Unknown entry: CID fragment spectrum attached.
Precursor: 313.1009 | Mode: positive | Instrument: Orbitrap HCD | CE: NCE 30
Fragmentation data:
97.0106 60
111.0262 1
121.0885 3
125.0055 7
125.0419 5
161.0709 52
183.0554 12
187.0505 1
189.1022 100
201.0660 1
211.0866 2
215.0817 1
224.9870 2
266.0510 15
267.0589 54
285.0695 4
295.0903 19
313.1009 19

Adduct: [M+H]+
Neutral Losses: C2H6O (ethanol) to 267.0589
Formula: C17H16N2O2S
Smiles: CCOc1ccc2cccc(NC(=O)Cc3cccs3)c2n1
